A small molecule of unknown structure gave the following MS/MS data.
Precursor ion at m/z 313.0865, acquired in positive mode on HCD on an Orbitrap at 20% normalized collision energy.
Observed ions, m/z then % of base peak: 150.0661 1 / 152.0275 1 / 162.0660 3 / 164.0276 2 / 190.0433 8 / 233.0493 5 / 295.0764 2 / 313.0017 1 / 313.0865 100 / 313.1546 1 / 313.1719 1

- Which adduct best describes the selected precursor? [M+H]+
- Formula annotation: C14H12N6OS
- Structural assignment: O=C(NC1CN(c2ncnc3ccsc23)C1)c1cnccn1
